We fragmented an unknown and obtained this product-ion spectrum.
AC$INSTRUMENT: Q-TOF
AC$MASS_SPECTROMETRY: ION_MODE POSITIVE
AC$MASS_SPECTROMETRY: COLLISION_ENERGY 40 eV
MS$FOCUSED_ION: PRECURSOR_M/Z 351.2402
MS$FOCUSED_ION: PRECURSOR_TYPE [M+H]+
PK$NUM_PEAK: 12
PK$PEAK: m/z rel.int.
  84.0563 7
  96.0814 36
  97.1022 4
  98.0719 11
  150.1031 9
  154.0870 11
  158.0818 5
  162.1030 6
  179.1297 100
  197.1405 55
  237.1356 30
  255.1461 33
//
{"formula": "C18H30N4O3", "smiles": "CC1CCC(OCC(=O)N2CCCC(O)(Cc3nncn3C)C2)CC1"}
